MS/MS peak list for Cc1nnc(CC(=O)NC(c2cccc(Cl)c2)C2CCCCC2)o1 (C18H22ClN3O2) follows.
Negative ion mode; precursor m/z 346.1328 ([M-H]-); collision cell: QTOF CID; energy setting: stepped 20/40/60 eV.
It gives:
97.0413:31[C4H5N2O-] 139.0390:5[C5H5N3O2-] 248.0856:3[C14H15ClNO-] 263.0476:3[C12H10ClN3O2-] 288.1032:5 289.1117:25 304.1221:3[C16H19ClN3O-] 319.1224:3[C17H20ClN2O2-] 346.1334:100[C18H21ClN3O2-]
